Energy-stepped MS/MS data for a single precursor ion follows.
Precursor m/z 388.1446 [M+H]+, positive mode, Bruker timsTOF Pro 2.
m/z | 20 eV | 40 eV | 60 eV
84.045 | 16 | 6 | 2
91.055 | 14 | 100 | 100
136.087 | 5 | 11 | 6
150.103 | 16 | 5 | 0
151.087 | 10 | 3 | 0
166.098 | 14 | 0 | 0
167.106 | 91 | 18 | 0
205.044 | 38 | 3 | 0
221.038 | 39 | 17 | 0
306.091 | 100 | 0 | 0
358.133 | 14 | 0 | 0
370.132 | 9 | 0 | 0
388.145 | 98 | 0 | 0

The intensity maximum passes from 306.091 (C14H16N3O3S+) at low energy to 91.055 (C7H7+) at high energy.
Annotate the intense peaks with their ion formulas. 358.133 C17H20N5O2S+, 306.091 C14H16N3O3S+, 205.044 C10H9N2OS+, 166.098 C8H12N3O+, 150.103 C8H12N3+, 136.087 C7H10N3+, 91.055 C7H7+, 84.045 C4H6NO+
Formula: C18H21N5O3S
Assigned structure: c1ccc(Cn2cc(S(=O)(=O)NC3CCOC3c3cnn(C)c3)cn2)cc1
